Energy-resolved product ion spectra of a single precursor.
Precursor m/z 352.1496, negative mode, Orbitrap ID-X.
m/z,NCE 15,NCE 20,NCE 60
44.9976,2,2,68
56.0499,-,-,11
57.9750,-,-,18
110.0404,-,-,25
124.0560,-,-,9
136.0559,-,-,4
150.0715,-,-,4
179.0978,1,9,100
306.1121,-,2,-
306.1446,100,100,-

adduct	[M+HCOO]-
formula	C16H22FN3S
smiles	Fc1ccc(N2CCN(C(=S)NC3CCCC3)CC2)cc1
